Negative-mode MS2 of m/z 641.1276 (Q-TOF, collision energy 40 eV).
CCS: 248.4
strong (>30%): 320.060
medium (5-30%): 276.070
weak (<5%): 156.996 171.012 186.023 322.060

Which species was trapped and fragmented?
[2M-H]-
Neutral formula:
C15H15NO5S
What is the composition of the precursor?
C30H29N2O10S2-
Candidate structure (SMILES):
COc1cccc(S(=O)(=O)NCc2ccc(C(=O)O)cc2)c1
